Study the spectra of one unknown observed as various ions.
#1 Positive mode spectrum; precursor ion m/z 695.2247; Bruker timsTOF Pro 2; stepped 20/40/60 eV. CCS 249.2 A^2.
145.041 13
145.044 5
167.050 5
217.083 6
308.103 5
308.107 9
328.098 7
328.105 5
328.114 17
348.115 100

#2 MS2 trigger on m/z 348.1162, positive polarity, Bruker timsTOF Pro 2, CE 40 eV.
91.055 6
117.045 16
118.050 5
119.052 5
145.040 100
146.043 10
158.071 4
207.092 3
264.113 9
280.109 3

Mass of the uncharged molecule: 347.1087 from 695.2247 as [2M+H]+, 347.1089 from 348.1162 as [M+H]+.
Which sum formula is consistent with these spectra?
C17H15F2N3O3
What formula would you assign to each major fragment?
from the [2M+H]+ precursor, 348.115 C17H16F2N3O3+; 308.103 C17H14N3O3+; 167.050 C9H8FO2+
Canonical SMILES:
c1c(CNC(=O)c2ccc3[nH]cnc3c2)ccc(OC(F)F)c1OC
